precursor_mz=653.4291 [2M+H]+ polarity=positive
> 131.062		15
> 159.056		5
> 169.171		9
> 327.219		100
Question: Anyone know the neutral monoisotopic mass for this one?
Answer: 326.2107
Question: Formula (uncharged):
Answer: C19H26N4O
Question: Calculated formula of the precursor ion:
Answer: C38H53N8O2+
Question: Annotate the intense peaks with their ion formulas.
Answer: 327.219 C19H27N4O+; 169.171 C10H21N2+; 159.056 C9H7N2O+; 131.062 C8H7N2+
Question: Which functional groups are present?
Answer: amide, secondary amine, pyridine, piperidine, pyrazole
Question: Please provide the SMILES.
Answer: n1cc(CC(=O)N2CCCC(C3CCNCC3)C2)c2ccccn12
Question: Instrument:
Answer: Bruker timsTOF Pro 2
Question: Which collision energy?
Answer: 60 eV
Question: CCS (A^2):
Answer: 244.4
